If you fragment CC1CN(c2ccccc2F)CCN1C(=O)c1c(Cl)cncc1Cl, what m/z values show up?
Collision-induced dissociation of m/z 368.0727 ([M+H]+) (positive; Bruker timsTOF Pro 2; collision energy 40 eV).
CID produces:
124.0564: 4 [C7H7FN+], 138.0720: 13 [C8H9FN+]
145.9566: 10, 152.0878: 20 [C9H11FN+]
173.9514: 100 [C6H2Cl2NO+], 216.9937: 34 [C8H7Cl2N2O+]
257.0250: 7 [C11H11Cl2N2O+], 311.0153: 4 [C14H10Cl2FN2O+]
CCS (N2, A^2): 179.4
